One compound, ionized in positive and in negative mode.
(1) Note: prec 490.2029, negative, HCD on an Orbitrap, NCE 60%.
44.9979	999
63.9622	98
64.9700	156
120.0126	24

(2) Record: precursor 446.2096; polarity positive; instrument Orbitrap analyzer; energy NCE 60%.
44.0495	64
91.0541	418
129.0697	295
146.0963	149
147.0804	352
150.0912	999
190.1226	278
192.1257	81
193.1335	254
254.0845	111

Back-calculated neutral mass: 445.2047 from 490.2029 as [M+HCOO]-; 445.2023 from 446.2096 as [M+H]+.
Write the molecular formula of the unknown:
C23H31N3O4S
Peak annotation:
from the [M+HCOO]- precursor, 64.9700 HO2S-, 63.9622 O2S-
Structure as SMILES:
COc1ccccc1N1CCN(S(=O)(=O)CCNC(=O)CCCc2ccccc2)CC1
